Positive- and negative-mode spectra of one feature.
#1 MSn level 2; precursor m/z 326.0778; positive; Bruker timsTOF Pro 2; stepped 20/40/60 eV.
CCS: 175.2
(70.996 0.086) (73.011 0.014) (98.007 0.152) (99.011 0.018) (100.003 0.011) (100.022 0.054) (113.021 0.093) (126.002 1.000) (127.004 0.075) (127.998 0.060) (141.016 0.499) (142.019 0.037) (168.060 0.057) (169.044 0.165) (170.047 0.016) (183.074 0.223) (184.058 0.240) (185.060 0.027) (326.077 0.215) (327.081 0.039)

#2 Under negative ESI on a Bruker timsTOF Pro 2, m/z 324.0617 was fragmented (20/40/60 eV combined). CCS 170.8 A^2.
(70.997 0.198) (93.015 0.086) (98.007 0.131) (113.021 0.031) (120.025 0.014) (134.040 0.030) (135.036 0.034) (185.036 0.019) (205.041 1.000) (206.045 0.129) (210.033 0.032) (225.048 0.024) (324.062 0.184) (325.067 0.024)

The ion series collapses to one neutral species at 325.0705 from 326.0778 as [M+H]+, 325.0690 from 324.0617 as [M-H]-.
1. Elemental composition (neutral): C14H13F2N3O2S
2. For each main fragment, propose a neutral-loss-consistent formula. from the [M-H]- precursor, 210.033 C8H8N3O2S-; 205.041 C10H6FN2O2-; 113.021 C6H3F2-; 98.007 C4H4NS-; 93.015 C6H2F-
3. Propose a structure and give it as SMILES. c1(F)ccc(C(=O)NCCNC(=O)c2scnc2C)c(F)c1
